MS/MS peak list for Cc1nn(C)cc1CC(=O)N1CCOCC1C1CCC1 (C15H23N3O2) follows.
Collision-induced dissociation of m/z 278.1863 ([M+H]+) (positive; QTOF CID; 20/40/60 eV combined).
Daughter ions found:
278.187 999 C15H24N3O2+
109.076 733 C6H9N2+
137.071 94 C7H9N2O+
142.123 60 C8H16NO+
68.050 43 C4H6N+
250.156 42 C13H20N3O2+
180.114 26 C9H14N3O+
